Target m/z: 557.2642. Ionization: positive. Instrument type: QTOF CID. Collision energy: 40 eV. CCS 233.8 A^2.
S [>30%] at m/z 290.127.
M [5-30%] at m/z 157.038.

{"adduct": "[2M+Na]+", "formula": "C16H17N3O", "fragments": "290.127 C16H17N3NaO+; 157.038 C7H6N2NaO+", "rdbe": "10", "groups": "urea, benzene ring, pyridine", "smiles": "O=C(NCc1ccccn1)N1CCc2ccccc2C1"}
